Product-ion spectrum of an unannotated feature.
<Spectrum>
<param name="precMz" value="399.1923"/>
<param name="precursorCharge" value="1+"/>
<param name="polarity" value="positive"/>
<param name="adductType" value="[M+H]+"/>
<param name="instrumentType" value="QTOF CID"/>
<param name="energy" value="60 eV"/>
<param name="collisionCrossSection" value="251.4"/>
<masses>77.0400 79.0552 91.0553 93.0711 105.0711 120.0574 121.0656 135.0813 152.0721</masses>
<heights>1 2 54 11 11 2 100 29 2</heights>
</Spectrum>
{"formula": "C22H26N2O5", "smiles": "CCN(CC(=O)Nc1ccc2c(c1)OCCO2)C(=O)CCc1ccccc1OC"}
